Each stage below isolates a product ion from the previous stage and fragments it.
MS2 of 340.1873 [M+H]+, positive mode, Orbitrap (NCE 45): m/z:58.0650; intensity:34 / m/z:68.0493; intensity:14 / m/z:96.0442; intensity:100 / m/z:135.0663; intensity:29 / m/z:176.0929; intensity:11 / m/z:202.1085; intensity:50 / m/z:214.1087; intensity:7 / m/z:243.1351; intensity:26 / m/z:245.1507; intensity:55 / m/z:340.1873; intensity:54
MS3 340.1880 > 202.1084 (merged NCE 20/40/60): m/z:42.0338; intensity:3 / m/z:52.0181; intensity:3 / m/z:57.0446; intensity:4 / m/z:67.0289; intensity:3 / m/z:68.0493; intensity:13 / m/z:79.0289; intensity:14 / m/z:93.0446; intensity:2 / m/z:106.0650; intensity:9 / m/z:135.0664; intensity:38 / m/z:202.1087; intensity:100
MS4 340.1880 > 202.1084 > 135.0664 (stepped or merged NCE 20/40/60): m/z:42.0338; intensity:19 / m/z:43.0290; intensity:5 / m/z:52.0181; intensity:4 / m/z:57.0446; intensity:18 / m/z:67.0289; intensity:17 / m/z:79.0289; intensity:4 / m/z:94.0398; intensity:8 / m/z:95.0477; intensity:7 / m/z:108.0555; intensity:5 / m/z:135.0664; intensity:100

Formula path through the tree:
C17H22N7O+ -(C7H10N2O)-> C10H12N5+ -(C4H5N)-> C6H7N4+
Formula: C17H21N7O
Smiles: c1(C)cc(CN2CC3CN(c4ccc5nnc(C)n5n4)CC3C2)on1
